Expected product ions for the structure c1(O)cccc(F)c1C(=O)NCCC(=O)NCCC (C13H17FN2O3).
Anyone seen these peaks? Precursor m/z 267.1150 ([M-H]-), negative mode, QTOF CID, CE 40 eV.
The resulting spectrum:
111.026:100 C6H4FO-; 91.019:13 C6H3O-; 154.032:7 C7H5FNO2-
CCS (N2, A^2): 158.9
